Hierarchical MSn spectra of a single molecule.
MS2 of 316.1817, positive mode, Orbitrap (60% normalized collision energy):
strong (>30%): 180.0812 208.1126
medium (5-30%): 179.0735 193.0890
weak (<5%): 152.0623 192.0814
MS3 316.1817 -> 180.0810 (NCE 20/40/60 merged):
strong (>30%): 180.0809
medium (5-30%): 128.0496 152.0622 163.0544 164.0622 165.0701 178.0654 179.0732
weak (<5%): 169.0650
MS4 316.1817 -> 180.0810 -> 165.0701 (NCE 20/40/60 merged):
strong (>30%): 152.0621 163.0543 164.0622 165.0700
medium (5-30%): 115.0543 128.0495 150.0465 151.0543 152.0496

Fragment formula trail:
C21H22N3+ -(C8H12N2)-> C13H10N+ -(HN)-> C13H9+
Adduct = [M+H]+
Formula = C21H21N3
Name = cmp-5
Smiles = CCn1c2ccccc2c2cc(CNCc3ccccn3)ccc21
